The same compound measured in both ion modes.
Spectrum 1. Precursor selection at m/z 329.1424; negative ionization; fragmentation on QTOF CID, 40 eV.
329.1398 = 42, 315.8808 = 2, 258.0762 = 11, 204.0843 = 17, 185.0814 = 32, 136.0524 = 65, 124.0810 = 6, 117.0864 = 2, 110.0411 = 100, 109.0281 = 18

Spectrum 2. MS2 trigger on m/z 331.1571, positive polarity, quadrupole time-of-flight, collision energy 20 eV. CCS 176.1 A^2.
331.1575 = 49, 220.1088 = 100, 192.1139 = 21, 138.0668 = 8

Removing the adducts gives 330.1497 from 329.1424 as [M-H]-, 330.1498 from 331.1571 as [M+H]+.
Candidate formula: C17H19FN4O2. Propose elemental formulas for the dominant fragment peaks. from the [M-H]- precursor, 204.0843 C12H11FNO-, 185.0814 C10H9N4-, 110.0411 C6H5FN-. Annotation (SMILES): COc1nccnc1N1CCC(C(=O)Nc2cccc(F)c2)CC1.
